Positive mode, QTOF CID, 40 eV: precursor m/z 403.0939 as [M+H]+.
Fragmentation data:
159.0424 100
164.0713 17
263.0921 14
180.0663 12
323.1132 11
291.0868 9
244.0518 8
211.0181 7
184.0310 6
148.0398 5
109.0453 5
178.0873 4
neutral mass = 402.0861
formula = C17H17F3N2O4S
rdbe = 9
smiles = COC(=O)c1cc(S(N)(=O)=O)ccc1N(C)Cc1ccccc1C(F)(F)F
